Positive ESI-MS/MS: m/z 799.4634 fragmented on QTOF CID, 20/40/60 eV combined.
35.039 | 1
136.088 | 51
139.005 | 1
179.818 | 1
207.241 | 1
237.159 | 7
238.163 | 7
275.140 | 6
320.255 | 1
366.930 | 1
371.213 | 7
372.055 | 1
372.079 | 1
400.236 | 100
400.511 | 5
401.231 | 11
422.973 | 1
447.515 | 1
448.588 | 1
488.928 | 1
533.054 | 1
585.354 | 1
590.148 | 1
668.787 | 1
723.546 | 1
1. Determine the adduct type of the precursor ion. [2M+H]+
2. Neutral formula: C21H29N5O3
3. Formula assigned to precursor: C42H59N10O6+
4. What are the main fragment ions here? 400.236 C21H30N5O3+; 275.140 C15H19N2O3+; 237.159 C13H21N2O2+; 136.088 C7H10N3+
5. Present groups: amide; methoxy; secondary amine; aniline nitrogen; benzene ring; piperidine; pyrazole
6. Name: N-(3,5-dimethoxyphenyl)-1-{1-methyl-1H,4H,5H,6H,7H-pyrazolo[4,3-c]pyridine-4-carbonyl}piperidin-4-amine
7. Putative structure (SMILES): N1(C(=O)C2NCCc3c2cnn3C)CCC(Nc2cc(OC)cc(OC)c2)CC1
